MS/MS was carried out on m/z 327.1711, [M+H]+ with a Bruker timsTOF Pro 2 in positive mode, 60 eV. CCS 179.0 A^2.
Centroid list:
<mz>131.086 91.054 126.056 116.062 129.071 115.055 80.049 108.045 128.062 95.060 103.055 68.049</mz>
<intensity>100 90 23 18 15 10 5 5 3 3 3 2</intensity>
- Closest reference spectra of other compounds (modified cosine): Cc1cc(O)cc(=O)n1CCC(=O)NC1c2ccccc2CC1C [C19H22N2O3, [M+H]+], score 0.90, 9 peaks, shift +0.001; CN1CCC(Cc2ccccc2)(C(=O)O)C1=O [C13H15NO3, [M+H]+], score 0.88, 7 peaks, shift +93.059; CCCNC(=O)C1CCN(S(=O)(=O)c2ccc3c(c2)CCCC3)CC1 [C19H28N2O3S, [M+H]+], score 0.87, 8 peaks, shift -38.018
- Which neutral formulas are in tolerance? C14H25F3N2OS (-0.4 ppm), C19H22N2O3 (+2.4 ppm), C10H27N6O2PS (-4.8 ppm), C11H27ClN6OS (-5.3 ppm), C14H28FO5P (-6.2 ppm); 40 CHNOPSFCl formulas within 10 ppm
- Give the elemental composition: C19H22N2O3
- Main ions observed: 131.086 C10H11+, 126.056 C6H8NO2+, 91.054 C7H7+
- Structural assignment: O=C(CC1CCCc2ccccc21)N1CC(c2cc(CO)on2)C1
